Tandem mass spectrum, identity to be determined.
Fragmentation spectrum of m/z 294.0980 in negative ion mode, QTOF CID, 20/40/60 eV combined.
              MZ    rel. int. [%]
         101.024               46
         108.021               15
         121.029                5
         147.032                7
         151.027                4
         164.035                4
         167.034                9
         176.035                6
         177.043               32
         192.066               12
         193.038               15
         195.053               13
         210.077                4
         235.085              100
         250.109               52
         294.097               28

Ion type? [M-H]-. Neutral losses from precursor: CO2 (carbon dioxide) to 250.109. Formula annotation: C14H17NO6. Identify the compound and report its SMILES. COc1ccc(O)c(C(=O)N2CCOCC2CC(=O)O)c1. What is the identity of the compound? 2-[4-(2-hydroxy-5-methoxybenzoyl)morpholin-3-yl]acetic acid.
